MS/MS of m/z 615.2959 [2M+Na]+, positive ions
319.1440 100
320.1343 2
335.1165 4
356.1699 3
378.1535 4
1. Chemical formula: C15H21FN2O3
2. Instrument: Bruker timsTOF Pro 2
3. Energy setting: 20 eV
4. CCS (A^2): 240.0
